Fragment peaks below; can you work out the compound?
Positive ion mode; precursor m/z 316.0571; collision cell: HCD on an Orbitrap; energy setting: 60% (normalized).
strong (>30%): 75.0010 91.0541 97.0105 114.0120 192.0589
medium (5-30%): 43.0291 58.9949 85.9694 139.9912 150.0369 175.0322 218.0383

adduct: [M+H]+
formula: C15H13N3OS2
smiles: O=C(Cc1cccs1)Nc1nnc(Cc2ccccc2)s1
